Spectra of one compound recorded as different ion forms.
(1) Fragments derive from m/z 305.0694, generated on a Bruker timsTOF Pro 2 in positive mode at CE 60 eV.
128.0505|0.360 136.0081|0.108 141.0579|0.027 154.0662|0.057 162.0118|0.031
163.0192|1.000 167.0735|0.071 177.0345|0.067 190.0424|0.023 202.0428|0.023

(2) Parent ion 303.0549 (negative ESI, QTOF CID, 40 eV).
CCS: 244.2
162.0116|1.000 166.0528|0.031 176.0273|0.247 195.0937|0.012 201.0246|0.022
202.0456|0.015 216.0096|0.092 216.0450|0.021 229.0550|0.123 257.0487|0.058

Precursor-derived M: 304.0621 from 305.0694 as [M+H]+; 304.0622 from 303.0549 as [M-H]-.
Question: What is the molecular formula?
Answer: C15H13ClN2O3
Question: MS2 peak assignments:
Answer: from the [M+H]+ precursor, 162.0118 C9H5ClN+; 128.0505 C9H6N+
Question: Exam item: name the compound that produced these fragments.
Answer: 2-[1-(7-chloroquinolin-4-yl)-N-cyclopropylformamido]acetic acid
Question: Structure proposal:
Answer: O=C(O)CN(C(=O)c1ccnc2cc(Cl)ccc12)C1CC1
